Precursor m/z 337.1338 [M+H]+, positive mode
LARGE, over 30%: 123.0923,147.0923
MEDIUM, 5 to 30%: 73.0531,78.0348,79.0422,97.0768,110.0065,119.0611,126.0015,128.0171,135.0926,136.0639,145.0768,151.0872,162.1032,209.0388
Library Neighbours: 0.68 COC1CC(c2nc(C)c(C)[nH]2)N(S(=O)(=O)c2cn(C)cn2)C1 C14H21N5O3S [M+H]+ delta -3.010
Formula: C15H20N4O3S
Fragments: 147.0923 C9H11N2+; 123.0923 C7H11N2+; 119.0611 C7H7N2+
Groups: methoxy, sulfonamide, pyridine, pyrrolidine, imidazole
Smiles: COC1CC(c2nc(C)c(C)[nH]2)N(S(=O)(=O)c2ccccn2)C1
Instrument: Bruker timsTOF Pro 2
Collision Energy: 40 eV
Ccs: 173.1
